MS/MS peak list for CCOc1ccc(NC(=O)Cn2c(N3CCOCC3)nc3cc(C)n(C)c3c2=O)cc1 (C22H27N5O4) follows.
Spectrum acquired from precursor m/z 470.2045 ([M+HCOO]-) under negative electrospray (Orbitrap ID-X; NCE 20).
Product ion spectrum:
BIG PEAKS: m/z 424.201, 247.120
MID-SIZE PEAKS: m/z 44.998
